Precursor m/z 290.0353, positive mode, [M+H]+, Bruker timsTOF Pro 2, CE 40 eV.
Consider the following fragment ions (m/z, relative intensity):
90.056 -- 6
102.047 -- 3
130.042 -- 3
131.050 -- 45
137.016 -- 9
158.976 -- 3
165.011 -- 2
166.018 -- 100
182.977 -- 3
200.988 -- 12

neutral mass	289.0272
precursor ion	C12H14Cl2NO3+
fragments	200.988 C9H7Cl2O+; 137.016 C8H6Cl+; 131.050 C9H7O+; 90.056 C3H8NO2+
formula	C12H13Cl2NO3
rdbe	6
groups	carboxylic acid, alcohol, tertiary amine, benzene ring, aryl chloride
smiles	CN(CC(=O)O)C1c2cc(Cl)cc(Cl)c2CC1O
